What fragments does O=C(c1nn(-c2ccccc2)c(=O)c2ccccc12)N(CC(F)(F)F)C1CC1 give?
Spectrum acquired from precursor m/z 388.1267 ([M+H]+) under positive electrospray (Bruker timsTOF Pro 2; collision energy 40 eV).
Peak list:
93.034 | 14 / 130.030 | 7 / 193.075 | 5 <C13H9N2+> / 205.077 | 7 <C14H9N2+> / 221.071 | 100 <C14H9N2O+> / 249.067 | 41 <C15H9N2O2+> / 388.128 | 4 <C20H17F3N3O2+>
